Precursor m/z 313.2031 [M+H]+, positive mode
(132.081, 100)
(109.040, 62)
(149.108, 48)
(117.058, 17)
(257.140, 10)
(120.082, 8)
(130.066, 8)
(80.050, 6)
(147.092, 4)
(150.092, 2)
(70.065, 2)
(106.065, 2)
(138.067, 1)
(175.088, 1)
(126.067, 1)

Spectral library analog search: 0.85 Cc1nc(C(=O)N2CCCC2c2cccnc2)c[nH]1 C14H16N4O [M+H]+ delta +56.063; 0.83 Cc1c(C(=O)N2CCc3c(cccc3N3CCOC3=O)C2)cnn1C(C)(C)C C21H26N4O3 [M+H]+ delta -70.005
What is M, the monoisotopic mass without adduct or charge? 312.1950
Assigned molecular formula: C18H24N4O
Key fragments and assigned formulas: 257.140 C14H17N4O+, 149.108 C9H13N2+, 132.081 C9H10N+, 117.058 C8H7N+, 109.040 C5H5N2O+
Substructure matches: amide; pyridine; pyrrolidine; pyrazole
Structure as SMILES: c1(C(=O)N2CCCC2c2ccccn2)cc(C)n(C(C)(C)C)n1
MS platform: Bruker timsTOF Pro 2
CE: 40 eV
CCS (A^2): 178.8
